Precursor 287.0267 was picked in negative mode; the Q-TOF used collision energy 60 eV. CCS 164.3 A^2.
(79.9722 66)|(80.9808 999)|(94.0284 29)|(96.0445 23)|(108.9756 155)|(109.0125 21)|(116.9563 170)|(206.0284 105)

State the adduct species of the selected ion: [M-H]-
Candidate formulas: C18H9O2P (-0.1 ppm), C11H13ClN2O3S (+1.5 ppm), C7H6F2N8OS (-4.7 ppm), C11H7F3N2O4 (-6.3 ppm), C9H10ClFN6S (-7.1 ppm); 58 CHNOPSFCl formulas within 10 ppm
Molecular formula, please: C11H13ClN2O3S
SMILES: Clc1ccc(C(=O)N2CCC(O)(C(N)=O)CC2)s1
